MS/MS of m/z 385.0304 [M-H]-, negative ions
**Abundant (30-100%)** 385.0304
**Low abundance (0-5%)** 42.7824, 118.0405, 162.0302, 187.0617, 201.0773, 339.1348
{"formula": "C17H15BrN4O2", "precursor_ion": "C17H14BrN4O2-", "fragments": "118.0405 C6H4N3-", "smiles": "O=C(c1ccc2[nH]cnc2n1)N1CCOC(c2ccc(Br)cc2)C1", "instrument": "Orbitrap ID-X", "collision_energy": "NCE 20"}
